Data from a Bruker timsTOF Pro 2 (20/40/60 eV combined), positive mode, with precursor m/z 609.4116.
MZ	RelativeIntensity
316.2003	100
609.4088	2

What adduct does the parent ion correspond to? [2M+Na]+. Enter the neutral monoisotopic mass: 293.2103. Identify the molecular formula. C16H27N3O2.
